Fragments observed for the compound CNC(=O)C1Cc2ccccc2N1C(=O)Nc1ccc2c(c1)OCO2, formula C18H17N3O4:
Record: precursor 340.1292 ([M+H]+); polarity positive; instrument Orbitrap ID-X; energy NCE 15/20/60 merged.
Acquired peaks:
309.0873  23
281.0926  44
203.0816  51
177.1023  702
118.0653  1000
91.0545  25
